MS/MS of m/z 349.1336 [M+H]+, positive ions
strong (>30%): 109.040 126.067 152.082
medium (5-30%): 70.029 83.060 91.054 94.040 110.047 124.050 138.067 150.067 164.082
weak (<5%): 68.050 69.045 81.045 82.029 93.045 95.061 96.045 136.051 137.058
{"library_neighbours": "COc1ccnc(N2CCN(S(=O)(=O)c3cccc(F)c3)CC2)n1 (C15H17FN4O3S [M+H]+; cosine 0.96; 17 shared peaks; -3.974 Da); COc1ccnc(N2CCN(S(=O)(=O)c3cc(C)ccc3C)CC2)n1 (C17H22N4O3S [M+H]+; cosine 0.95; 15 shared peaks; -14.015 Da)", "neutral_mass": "348.1256", "candidate_formulas": "C16H20N4O3S (+2.0 ppm), C15H22ClF5O (-4.6 ppm), C15H24O7S (+5.9 ppm), C19H22FO3P (-7.9 ppm); 88 CHNOPSFCl formulas within 10 ppm", "formula": "C16H20N4O3S", "fragments": "164.082 C8H10N3O+, 152.082 C7H10N3O+, 150.067 C7H8N3O+, 138.067 C6H8N3O+, 126.067 C5H8N3O+, 110.047 C5H6N2O+, 109.040 C5H5N2O+, 94.040 C4H4N3+", "groups": "methoxy; sulfonamide; benzene ring; piperazine; pyrimidine", "smiles": "COc1ccnc(N2CCN(S(=O)(=O)c3cccc(C)c3)CC2)n1", "instrument": "Bruker timsTOF Pro 2", "collision_energy": "60 eV", "ccs": "178.7"}
